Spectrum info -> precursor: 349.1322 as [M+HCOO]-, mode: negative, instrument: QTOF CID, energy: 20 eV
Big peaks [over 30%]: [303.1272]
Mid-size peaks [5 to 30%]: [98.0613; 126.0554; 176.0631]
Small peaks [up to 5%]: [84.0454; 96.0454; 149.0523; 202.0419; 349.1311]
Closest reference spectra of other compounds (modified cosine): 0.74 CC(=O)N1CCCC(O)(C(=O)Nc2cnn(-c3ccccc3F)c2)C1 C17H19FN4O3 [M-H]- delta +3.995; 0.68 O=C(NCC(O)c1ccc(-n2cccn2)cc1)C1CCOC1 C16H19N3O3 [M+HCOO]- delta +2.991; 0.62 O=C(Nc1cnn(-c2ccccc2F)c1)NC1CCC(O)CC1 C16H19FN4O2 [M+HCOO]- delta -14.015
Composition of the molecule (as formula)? C15H17FN4O2
Give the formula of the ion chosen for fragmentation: C16H18FN4O4-
Determine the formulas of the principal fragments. 303.1272 C15H16FN4O2-; 202.0419 C10H5FN3O-; 176.0631 C9H7FN3-; 126.0554 C6H8NO2-; 98.0613 C5H8NO-
Candidate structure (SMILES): O=C(NCC1CC(O)C1)Nc1cnn(-c2ccccc2F)c1
